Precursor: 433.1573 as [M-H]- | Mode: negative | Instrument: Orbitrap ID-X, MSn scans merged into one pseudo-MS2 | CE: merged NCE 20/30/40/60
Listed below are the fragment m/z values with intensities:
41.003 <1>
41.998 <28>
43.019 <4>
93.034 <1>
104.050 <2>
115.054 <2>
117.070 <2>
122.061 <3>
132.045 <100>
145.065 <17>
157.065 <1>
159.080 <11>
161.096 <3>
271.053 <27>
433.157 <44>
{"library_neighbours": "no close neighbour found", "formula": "C25H26N2O3S", "diagnostic_ions": "41.998 = cyanate", "smiles": "O=C(Cc1ccc(NC(=O)C2(c3ccccc3)CCOCC2)cc1)NCc1cccs1"}
